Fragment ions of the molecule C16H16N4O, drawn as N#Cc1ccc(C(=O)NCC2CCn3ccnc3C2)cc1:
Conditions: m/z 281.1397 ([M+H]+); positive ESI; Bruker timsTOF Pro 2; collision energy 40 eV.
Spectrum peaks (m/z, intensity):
MAJOR: 135.092 [C8H11N2+] 130.030 [C8H4NO+] 121.077 [C7H9N2+]
MODERATE: 281.140 [C16H17N4O+] 263.129 [C16H15N4+] 235.099 [C14H11N4+] 234.103 [C15H12N3+] 133.077 [C8H9N2+] 120.069 [C7H8N2+] 119.061 [C7H7N2+] 107.061 [C6H7N2+] 102.035 [C7H4N+] 81.045 [C4H5N2+]
MINOR: 123.092 [C7H11N2+] 106.053 [C6H6N2+] 95.062 [C5H7N2+]
